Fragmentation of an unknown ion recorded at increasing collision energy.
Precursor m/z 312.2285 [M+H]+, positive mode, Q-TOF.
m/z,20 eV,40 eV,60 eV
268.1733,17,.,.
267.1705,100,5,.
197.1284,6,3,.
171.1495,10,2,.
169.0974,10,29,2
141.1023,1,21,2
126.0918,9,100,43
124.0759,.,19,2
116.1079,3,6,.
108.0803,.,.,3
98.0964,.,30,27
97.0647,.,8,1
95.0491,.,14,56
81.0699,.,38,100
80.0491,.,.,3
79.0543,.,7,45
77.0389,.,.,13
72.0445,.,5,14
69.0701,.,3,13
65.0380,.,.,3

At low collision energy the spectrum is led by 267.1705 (C14H23N2O3+); at high energy, 81.0699 (C6H9+) takes over.
{"fragments": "267.1705 C14H23N2O3+; 171.1495 C9H19N2O+; 169.0974 C8H13N2O2+; 141.1023 C7H13N2O+; 126.0918 C7H12NO+; 124.0759 C7H10NO+; 98.0964 C6H12N+; 95.0491 C6H7O+", "formula": "C16H29N3O3", "smiles": "CN(C)C(=O)C1(CNC(=O)NC2(CO)CCCC2)CCCC1"}
